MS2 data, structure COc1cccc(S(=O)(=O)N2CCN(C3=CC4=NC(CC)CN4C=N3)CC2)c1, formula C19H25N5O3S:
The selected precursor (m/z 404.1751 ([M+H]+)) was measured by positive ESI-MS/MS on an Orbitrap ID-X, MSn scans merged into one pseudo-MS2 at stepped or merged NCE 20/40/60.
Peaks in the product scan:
abundant: 177.1135 [C9H13N4+] / 178.1213 [C9H14N4+] / 191.1291 [C10H15N4+] / 232.1558 [C12H18N5+] / 404.1748 [C19H26N5O3S+]. less abundant: 93.0446 [C5H5N2+] / 95.0477 [C4H5N3+] / 122.0586 [C5H6N4+] / 149.0821 [C7H9N4+] / 149.0947 [C8H11N3+] / 150.0900 [C7H10N4+] / 163.1105 [C9H13N3+] / 205.1449 [C11H17N4+]. low abundance: 67.0290 [C3H3N2+] / 161.0821 [C8H9N4+] / 163.0977 [C8H11N4+].
